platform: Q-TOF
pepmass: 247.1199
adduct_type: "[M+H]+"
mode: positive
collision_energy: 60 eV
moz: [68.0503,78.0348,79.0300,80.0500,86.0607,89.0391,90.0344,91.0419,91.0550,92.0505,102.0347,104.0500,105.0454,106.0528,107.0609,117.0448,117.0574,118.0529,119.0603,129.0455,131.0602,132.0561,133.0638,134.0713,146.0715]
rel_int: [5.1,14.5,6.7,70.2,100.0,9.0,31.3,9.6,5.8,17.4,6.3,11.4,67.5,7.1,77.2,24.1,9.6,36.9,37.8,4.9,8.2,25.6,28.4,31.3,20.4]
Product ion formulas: 134.0713 C7H8N3+, 119.0603 C7H7N2+, 118.0529 C7H6N2+, 86.0607 C4H8NO+, 80.0500 C5H6N+. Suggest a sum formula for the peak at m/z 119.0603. C7H7N2+. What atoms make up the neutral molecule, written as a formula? C12H14N4O2. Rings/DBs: 8. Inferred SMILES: O=C(Nc1ccc2[nH]ncc2c1)C1CNCCO1.
